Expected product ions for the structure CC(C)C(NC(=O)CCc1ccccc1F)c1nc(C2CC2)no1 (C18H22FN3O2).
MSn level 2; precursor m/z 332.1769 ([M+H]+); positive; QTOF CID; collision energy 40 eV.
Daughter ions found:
72.0812 29 C4H10N+
77.0385 5 C6H5+
103.0546 30 C8H7+
109.0451 16 C7H6F+
111.0555 5 C5H7N2O+
123.0609 100 C8H8F+
165.1022 2 C9H13N2O+
CCS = 173.1
